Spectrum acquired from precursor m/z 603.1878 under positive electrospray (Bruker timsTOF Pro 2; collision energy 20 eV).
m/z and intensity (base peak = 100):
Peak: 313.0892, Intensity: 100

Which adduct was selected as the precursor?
[2M+Na]+
Deduce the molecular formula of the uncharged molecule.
C11H13F3N4O2
Rings/DBs:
6
